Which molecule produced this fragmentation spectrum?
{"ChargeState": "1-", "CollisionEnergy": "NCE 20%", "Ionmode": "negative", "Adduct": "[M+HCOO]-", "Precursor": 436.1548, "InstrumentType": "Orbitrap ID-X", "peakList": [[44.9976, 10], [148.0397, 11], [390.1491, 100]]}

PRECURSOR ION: C20H26N3O6S-
FORMULA: C19H25N3O4S
SMILES: O=C(Cn1c(=O)oc2ccccc21)NCC1(N2CCOCC2)CCSCC1
